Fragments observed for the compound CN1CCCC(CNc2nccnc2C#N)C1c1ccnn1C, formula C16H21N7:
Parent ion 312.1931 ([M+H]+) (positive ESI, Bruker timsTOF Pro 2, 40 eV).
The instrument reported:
149.1082 (100, C9H13N2+), 95.0617 (94, C5H7N2+), 110.0975 (63, C7H12N+), 135.0924 (34, C8H11N2+), 97.0896 (33, C6H11N+), 161.1083 (30, C10H13N2+), 96.0819 (22, C6H10N+), 180.1502 (18, C10H18N3+), 83.0618 (18, C4H7N2+), 192.1503 (13, C11H18N3+), 109.0771 (12, C6H9N2+)
CCS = 174.7
